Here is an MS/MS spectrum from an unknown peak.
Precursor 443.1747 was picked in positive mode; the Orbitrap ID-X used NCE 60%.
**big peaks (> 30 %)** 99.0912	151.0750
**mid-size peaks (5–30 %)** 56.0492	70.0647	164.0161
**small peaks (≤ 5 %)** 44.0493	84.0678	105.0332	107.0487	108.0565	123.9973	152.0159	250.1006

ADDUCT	[M+H]+
PRECURSOR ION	C22H27N4O4S+
FRAGMENTS	164.0161 C8H6NOS+, 151.0750 C9H11O2+, 99.0912 C5H11N2+, 70.0647 C4H8N+, 56.0492 C3H6N+
DIAGNOSTIC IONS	107.0487 = hydroxybenzyl
FORMULA	C22H26N4O4S
GROUPS	methoxy, tertiary amine, urea, benzene ring, piperazine, furan, thiazole
SMILES	COc1ccc(CNC(=O)N2CCN(Cc3nc(-c4ccco4)cs3)CC2)cc1OC
